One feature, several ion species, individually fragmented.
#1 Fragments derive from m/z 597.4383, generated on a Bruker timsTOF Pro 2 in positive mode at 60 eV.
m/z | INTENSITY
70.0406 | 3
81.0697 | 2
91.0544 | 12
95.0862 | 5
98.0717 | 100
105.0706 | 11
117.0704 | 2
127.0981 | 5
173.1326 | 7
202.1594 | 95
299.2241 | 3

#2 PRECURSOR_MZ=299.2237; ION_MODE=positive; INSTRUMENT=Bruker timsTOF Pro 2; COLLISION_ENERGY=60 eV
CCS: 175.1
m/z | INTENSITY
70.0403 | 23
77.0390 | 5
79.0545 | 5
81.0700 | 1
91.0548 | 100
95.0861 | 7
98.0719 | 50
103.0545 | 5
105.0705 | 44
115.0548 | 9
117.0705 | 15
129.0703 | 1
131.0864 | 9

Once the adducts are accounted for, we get 298.2155 from 597.4383 as [2M+H]+, 298.2164 from 299.2237 as [M+H]+.
{"formula": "C18H26N4", "fragments": "from the [M+H]+ precursor, 117.0705 C9H9+, 105.0705 C8H9+, 98.0719 C4H8N3+, 91.0548 C7H7+, 70.0403 C2H4N3+", "smiles": "CCn1cnnc1CNC1CCC(C)(c2ccccc2)CC1"}
